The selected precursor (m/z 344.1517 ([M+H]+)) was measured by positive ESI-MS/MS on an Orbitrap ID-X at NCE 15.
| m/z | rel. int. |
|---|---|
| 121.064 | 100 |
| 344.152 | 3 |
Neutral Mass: 343.1445
Candidate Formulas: C17H18FN5O2 (-0.1 ppm), C18H22N3O2P (-1.6 ppm), C14H24F3NO3S (+4.4 ppm), C9H25N7O3S2 (-4.7 ppm); 26 CHNOPSFCl formulas within 5 ppm
Formula: C17H18FN5O2
Precursor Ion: C17H19FN5O2+
Smiles: COc1ccc(Cn2ccc(NC(=O)c3cnn(CCF)c3)n2)cc1
